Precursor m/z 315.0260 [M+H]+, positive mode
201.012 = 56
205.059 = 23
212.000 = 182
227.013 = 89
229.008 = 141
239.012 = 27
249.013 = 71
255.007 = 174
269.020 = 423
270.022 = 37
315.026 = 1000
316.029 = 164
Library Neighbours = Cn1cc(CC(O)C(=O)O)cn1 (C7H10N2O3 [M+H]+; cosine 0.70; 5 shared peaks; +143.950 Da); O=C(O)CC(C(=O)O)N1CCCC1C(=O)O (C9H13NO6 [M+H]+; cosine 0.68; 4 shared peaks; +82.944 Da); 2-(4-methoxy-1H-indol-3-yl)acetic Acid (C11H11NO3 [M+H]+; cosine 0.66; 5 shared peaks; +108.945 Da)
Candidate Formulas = C8H12Cl2N4O5 (+0.8 ppm), C9H9F3N2O5S (+0.9 ppm), C11H13ClF2O4S (-1.2 ppm), C12H8F6OS (-4.1 ppm), C13H9F3N2S2 (+8.9 ppm); 98 CHNOPSFCl formulas within 10 ppm
Formula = C9H9F3N2O5S
Precursor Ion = C9H10F3N2O5S+
Fragments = 269.020 C8H8F3N2O3S+, 255.007 C9H7N2O5S+, 227.013 C8H7N2O4S+
Rdbe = 5
Groups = carboxylic acid; alcohol; sulfonamide; pyridine; trifluoromethyl
Smiles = C(NS(=O)(=O)c1cccnc1C(F)(F)F)C(O)C(=O)O
Name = (2S)-2-hydroxy-3-[2-(trifluoromethyl)pyridine-3-sulfonamido]propanoic acid
Instrument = Bruker timsTOF Pro 2
Collision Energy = 20 eV
Ccs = 153.8
